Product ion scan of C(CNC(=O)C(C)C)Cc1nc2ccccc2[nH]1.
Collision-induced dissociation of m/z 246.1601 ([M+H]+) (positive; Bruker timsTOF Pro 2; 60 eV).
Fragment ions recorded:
tall [>30%]:
92.050 [C6H6N+] 119.060 [C7H7N2+] 131.061 [C8H7N2+] 159.092 [C10H11N2+]
medium [5-30%]:
65.039 77.039 [C6H5+] 104.049 118.053 [C7H6N2+] 144.067 [C9H8N2+] 145.076 [C9H9N2+] 157.077 [C10H9N2+] 158.084 [C10H10N2+]
CCS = 158.3
